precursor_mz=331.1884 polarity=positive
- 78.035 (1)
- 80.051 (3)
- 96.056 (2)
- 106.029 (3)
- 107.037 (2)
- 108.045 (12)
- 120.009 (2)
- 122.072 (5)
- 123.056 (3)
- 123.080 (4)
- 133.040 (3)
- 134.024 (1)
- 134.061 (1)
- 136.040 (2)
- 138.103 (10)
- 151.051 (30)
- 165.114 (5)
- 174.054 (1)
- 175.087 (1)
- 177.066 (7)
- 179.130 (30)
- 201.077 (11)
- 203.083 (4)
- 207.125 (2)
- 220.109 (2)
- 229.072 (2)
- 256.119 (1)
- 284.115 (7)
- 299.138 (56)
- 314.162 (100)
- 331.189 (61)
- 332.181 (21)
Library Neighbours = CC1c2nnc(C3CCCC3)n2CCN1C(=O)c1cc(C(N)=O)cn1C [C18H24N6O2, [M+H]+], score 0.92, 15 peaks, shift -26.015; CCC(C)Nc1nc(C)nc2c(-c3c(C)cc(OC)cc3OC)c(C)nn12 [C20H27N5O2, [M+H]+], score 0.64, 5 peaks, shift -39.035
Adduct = [M+H]+
Formula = C16H22N6O2
Fragments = 314.162 C16H20N5O2+, 299.138 C15H17N5O2+, 179.130 C9H15N4+, 151.051 C7H7N2O2+, 108.045 C6H6NO+
Smiles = CC(C)c1nnc2n1CCN(C(=O)c1cc(C(N)=O)cn1C)C2C
Instrument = Bruker timsTOF Pro 2
Collision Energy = stepped 20/40/60 eV
Ccs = 186.0
